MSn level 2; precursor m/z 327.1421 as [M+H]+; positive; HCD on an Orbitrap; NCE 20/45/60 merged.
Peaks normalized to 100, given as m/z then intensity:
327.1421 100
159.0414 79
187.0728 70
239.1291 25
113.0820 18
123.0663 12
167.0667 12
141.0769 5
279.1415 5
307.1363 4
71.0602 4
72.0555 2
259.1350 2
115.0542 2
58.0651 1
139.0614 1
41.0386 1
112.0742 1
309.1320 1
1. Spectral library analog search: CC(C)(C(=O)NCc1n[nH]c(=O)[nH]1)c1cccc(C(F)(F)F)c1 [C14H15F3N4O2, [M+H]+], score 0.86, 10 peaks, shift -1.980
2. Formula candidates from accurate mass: C13H22N6S2 (+0.3 ppm), C9H19FN6O6 (-0.6 ppm), C15H17F3N4O (-1.9 ppm); 24 CHNOPSFCl formulas within 5 ppm
3. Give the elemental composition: C15H17F3N4O
4. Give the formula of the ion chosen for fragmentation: C15H18F3N4O+
5. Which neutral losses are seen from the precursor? FH (hydrogen fluoride) to 307.1363
6. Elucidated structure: Cc1nc(NC(=O)C(C)(C)c2cccc(C(F)(F)F)c2)nn1C
